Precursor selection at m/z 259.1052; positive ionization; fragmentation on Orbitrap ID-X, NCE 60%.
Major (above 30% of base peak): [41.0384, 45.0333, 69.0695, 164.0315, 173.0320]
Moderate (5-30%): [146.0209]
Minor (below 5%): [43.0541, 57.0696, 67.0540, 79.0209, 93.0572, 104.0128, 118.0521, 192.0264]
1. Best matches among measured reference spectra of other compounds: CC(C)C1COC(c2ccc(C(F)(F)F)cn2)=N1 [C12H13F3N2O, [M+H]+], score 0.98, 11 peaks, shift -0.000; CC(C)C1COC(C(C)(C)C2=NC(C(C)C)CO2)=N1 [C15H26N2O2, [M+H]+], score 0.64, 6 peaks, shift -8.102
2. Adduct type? [M+H]+
3. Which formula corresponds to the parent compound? C12H13F3N2O
4. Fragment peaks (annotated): 173.0320 C7H4F3N2+; 146.0209 C6H3F3N+; 69.0695 C5H9+; 45.0333 C2H5O+; 41.0384 C3H5+
5. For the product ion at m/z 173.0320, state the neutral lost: C5H10O
6. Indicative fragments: 57.0696 = butyl cation
7. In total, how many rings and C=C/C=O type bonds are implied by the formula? 6
8. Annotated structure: O1CC(C(C)C)N=C1c1cc(C(F)(F)F)ccn1
